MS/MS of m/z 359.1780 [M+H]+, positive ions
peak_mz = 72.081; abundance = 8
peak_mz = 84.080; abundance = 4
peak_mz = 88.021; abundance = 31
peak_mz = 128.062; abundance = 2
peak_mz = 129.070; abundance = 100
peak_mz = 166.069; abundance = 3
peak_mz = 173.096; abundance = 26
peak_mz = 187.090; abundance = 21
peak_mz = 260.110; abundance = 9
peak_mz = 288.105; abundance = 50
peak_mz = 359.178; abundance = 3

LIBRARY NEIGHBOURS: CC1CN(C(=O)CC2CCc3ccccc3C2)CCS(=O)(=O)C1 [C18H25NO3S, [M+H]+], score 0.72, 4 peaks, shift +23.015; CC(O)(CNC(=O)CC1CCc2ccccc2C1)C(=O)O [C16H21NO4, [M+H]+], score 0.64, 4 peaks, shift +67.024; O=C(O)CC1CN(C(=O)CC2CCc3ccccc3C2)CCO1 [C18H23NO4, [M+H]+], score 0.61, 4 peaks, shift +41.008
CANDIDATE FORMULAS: C12H30N4O4S2 (-0.3 ppm), C20H26N2O2S (-2.2 ppm), C14H25F3N2O5 (-2.3 ppm); 34 CHNOPSFCl formulas within 5 ppm
FORMULA: C20H26N2O2S
FRAGMENTS: 288.105 C16H18NO2S+, 129.070 C10H9+, 88.021 C3H6NS+
NEUTRAL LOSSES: C4H9N (pyrrolidine) to 288.105
SMILES: O=C(C1CSCN1C(=O)CC1CCc2ccccc2C1)N1CCCC1
INSTRUMENT: Orbitrap ID-X
COLLISION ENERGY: stepped or merged NCE 15/20/60
